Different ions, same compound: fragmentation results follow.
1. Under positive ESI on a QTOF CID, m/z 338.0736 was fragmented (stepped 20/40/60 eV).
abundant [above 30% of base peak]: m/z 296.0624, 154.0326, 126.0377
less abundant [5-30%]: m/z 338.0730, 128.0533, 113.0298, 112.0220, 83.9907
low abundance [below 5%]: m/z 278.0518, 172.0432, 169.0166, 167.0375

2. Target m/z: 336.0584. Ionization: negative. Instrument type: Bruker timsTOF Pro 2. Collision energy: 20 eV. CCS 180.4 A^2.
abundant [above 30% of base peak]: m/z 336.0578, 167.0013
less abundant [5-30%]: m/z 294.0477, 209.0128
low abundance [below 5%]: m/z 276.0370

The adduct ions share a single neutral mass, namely 337.0663 from 338.0736 as [M+H]+, 337.0657 from 336.0584 as [M-H]-.
{"formula": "C15H16ClN3O2S", "fragments": "from the [M+H]+ precursor, 296.0624 C13H15ClN3OS+, 154.0326 C7H8NOS+, 126.0377 C6H8NS+, 113.0298 C5H7NS+, 83.9907 C3H2NS+", "smiles": "CC(C)c1ncc(C(=O)Nc2cc(Cl)ccc2NC(C)=O)s1"}
